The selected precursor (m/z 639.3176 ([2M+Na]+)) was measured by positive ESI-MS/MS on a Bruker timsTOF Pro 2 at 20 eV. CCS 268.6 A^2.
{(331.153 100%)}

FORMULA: C18H20N4O
FRAGMENTS: 331.153 C18H20N4NaO+
